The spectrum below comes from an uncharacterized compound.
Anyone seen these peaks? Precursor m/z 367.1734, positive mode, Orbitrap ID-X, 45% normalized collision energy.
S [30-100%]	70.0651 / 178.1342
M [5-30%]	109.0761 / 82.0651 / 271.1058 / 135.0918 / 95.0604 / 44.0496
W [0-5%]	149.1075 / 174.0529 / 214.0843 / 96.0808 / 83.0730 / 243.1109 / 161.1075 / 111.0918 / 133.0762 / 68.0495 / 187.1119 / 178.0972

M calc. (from [M+H]+): 367.1734 - 1.0073 = 366.1661 Da
5 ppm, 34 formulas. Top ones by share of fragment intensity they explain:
C16H26N6S2 +0.2 ppm, 100%
C12H23FN6O6 -0.5 ppm, 99%
C16H18N10O -1.0 ppm, 100%
C18H21F3N4O -1.7 ppm, 100%
C13H19FN10O2 -4.2 ppm, 100%
The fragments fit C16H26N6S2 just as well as C18H21F3N4O, but the true formula is C18H21F3N4O (-1.7 ppm, RDBE 9).
Given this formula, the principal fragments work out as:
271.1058 C13H14F3N2O+, loss of C5H8N2
178.1342 C10H16N3+, loss of C8H6F3NO
109.0761 C6H9N2+, loss of C12H13F3N2O
82.0651 C5H8N+, loss of C13H14F3N3O
70.0651 C4H8N+, loss of C14H14F3N3O
Formula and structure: C18H21F3N4O; Cn1nccc1C1CCCN(CC(=O)Nc2cccc(C(F)(F)F)c2)C1
